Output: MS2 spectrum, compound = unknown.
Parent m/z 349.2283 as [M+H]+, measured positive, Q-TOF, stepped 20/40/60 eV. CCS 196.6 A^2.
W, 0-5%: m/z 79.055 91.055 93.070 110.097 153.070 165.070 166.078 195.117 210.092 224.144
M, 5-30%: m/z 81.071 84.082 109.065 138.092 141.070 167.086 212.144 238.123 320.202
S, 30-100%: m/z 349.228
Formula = C23H28N2O
Smiles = O=C(C1CC12CCNCC2)N1CCC(c2cccc3ccccc23)CC1
